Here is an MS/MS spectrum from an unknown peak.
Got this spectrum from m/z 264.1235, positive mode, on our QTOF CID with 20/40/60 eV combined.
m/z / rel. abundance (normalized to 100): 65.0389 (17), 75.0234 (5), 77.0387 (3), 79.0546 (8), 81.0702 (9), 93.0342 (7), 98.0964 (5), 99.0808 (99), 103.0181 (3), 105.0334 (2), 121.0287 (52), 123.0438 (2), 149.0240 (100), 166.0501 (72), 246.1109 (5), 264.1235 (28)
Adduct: [M+H]+
Formula: C14H17NO4
Smiles: CC1(CNC(=O)c2cccc(C(=O)O)c2)CCCO1
